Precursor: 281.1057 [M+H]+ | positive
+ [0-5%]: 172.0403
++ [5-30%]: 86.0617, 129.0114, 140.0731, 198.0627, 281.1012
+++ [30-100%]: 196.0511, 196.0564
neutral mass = 280.0994
formula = C12H16N4O2S
smiles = O=C(CCN1CCCC1=O)Nc1nc(C2CC2)ns1
name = N-(3-cyclopropyl-1,2,4-thiadiazol-5-yl)-3-(2-oxopyrrolidin-1-yl)propanamide
instrument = Bruker timsTOF Pro 2
collision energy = 20 eV
ccs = 157.4
